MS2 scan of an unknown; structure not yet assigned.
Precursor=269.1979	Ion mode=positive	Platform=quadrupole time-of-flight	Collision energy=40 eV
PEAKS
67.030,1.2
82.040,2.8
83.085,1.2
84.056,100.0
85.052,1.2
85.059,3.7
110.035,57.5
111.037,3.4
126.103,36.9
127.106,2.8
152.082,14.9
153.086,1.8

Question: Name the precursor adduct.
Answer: [M+H]+
Question: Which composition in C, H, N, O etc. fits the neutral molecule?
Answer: C13H24N4O2
Question: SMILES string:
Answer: CCCn1nccc1NC(=O)NC(CO)C(C)(C)C
